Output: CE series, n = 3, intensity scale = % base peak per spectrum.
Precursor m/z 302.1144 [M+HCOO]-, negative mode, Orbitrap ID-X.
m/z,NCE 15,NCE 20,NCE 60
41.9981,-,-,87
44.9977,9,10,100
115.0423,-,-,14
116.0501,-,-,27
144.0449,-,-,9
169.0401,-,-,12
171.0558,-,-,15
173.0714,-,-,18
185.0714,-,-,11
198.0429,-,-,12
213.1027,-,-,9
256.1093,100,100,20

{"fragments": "256.1093 C14H14N3O2-, 198.0429 C11H6N2O2-, 185.0714 C11H9N2O-, 173.0714 C10H9N2O-, 171.0558 C10H7N2O-, 169.0401 C10H5N2O-, 116.0501 C8H6N-, 115.0423 C8H5N-", "formula": "C14H15N3O2", "smiles": "O=C1CN(C(=O)c2ccc3cc[nH]c3c2)CCCN1"}
